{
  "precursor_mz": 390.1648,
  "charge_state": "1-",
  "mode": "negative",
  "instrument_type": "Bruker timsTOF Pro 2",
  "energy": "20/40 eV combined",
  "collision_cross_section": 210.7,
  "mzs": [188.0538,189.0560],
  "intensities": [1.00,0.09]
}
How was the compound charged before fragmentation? [M-H]-. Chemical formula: C23H25N3OS. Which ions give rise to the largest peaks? 188.0538 C11H10NS-. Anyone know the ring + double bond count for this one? 13. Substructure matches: amide, aniline nitrogen, benzene ring, piperidine, thiazole. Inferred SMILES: Cc1ccc(-c2ncc(C(=O)NC3CCN(c4ccccc4)CC3)s2)c(C)c1.
